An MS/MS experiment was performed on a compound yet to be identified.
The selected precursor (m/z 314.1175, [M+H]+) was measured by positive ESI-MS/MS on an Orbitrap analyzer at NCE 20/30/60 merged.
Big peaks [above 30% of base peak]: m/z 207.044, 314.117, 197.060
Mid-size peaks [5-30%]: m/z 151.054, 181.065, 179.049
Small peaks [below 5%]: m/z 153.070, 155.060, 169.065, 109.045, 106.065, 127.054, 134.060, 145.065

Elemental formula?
C21H15NO2
Deduced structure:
Cc1ccc(NC(=O)c2cccc3c2-c2ccccc2C3=O)cc1
